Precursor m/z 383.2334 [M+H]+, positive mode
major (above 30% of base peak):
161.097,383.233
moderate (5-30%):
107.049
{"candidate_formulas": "C23H30N2O3 (+1.3 ppm), C21H32F2N2S (+1.8 ppm), C15H34N4O5S (+3.0 ppm), C18H28F2N6O (-8.2 ppm); 48 CHNOPSFCl formulas within 10 ppm", "formula": "C23H30N2O3", "smiles": "C1CC(NC(=O)c2cc(C)oc2C)CCN1Cc1ccc(OCC2CC2)cc1", "instrument": "Bruker timsTOF Pro 2", "collision_energy": "20 eV", "ccs": "204.4"}
